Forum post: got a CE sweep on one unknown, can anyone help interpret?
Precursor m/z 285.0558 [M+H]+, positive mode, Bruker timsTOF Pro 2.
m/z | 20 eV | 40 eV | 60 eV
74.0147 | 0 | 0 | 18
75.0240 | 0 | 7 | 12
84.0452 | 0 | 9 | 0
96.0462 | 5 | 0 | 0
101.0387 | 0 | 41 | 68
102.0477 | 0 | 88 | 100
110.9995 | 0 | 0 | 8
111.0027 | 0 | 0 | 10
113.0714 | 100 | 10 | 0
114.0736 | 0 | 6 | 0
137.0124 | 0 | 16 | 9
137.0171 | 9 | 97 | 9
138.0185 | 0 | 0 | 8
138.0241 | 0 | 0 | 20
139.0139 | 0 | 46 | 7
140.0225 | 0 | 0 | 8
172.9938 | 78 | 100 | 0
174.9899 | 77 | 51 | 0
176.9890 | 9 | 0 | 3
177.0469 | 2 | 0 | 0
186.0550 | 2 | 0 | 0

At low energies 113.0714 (C5H9N2O+) dominates the spectrum; 102.0477 (C8H6+) does so at high energies.
Determine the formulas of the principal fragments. 172.9938 C8H7Cl2+; 138.0241 C8H7Cl+; 137.0171 C8H6Cl+; 113.0714 C5H9N2O+; 102.0477 C8H6+; 101.0387 C8H5+; 75.0240 C6H3+; 74.0147 C6H2+
Write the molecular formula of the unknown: C13H14Cl2N2O
Structure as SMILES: Cc1cc(CNC(C)c2ccc(Cl)cc2Cl)no1
